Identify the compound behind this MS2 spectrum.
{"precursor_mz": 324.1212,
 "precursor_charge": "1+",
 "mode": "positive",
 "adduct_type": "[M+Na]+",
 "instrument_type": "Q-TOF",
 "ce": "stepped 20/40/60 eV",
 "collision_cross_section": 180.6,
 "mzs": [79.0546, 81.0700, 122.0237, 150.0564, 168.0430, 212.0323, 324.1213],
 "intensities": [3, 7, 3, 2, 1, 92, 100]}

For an [M+Na]+ ion, the uncharged species has mass 324.1212 - 22.9892 = 301.1320 Da.
31 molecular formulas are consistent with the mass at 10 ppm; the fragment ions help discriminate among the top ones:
C10H19N7O2S -0.4 ppm, 100%
C17H19NO4 +1.9 ppm, 100%
C15H16FN5O -6.3 ppm, 100%
C8H18F3N7S +7.7 ppm, 99%
Result: C17H19NO4 (+1.9 ppm, RDBE 9). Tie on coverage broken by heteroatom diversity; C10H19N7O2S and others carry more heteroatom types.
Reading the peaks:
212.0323 C10H7NNaO3+, loss of C7H12O
81.0700 C6H9+, loss of C11H10NNaO4
79.0546 C6H7+, loss of C11H12NNaO4
Parts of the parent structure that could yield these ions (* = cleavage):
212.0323 *OC(=O)c1coc(-c2ccccc2)n1
81.0700 *C1CCCCC1*
79.0546 *c1ccccc1
Annotated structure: 2-methoxycyclohexyl 2-phenyl-1,3-oxazole-4-carboxylate (C17H19NO4), c1cccc(-c2nc(C(=O)OC3CCCCC3OC)co2)c1
